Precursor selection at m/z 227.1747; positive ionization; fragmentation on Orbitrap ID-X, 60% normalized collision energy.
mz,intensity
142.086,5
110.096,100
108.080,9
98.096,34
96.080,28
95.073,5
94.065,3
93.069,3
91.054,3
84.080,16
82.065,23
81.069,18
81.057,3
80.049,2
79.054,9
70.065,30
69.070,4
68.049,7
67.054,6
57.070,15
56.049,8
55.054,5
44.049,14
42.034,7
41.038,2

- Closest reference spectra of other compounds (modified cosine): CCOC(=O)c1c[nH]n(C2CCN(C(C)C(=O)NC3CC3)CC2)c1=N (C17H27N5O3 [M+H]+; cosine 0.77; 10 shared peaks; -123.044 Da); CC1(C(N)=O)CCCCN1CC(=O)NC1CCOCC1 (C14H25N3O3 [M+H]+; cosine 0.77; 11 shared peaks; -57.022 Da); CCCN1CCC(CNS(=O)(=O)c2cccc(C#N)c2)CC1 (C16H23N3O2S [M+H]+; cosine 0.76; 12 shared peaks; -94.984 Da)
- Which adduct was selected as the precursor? [M+H]+
- Which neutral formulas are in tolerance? C12H22N2O2 (-3.1 ppm)
- Provide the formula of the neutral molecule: C12H22N2O2
- Propose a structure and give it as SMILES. CC(C)(C)OC(=O)N1CCCC2(CNC2)C1
- State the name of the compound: tert-butyl 2,6-diazaspiro[3.5]nonane-6-carboxylate
